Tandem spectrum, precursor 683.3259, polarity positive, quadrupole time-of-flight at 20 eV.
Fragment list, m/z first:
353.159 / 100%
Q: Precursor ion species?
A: [2M+Na]+
Q: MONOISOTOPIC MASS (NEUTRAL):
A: 330.1692
Q: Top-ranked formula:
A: C17H22N4O3
Q: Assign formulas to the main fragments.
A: 353.159 C17H22N4NaO3+
